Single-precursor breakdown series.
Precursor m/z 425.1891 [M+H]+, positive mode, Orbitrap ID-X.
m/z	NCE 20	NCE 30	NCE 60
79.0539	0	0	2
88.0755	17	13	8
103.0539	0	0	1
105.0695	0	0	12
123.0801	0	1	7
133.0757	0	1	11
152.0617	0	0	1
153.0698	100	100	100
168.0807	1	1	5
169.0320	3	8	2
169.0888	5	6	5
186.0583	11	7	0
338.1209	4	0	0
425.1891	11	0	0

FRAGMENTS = 186.0583 C8H12NO2S+; 153.0698 C12H9+; 105.0695 C8H9+; 88.0755 C4H10NO+
FORMULA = C24H28N2O3S
SMILES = Cc1ccc(S(=O)(=O)NCC(c2cccc3ccccc23)N2CCOCC2)cc1C
